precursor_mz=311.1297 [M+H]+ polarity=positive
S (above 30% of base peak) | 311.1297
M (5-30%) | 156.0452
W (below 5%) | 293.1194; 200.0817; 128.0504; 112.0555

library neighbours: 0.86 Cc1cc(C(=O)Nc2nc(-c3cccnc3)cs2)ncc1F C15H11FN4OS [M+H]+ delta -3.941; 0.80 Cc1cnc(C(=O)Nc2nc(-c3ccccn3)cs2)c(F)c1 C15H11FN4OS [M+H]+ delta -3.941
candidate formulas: C13H20F2O6 (-1.2 ppm), C17H15FN4O (-1.8 ppm), C12H24ClN2O3P (+3.6 ppm); 20 CHNOPSFCl formulas within 5 ppm
formula: C17H15FN4O
smiles: c1(C)cc(NC(=O)c2ccc(F)c(C)n2)n(-c2ccccc2)n1
instrument: Orbitrap ID-X
collision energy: NCE 20
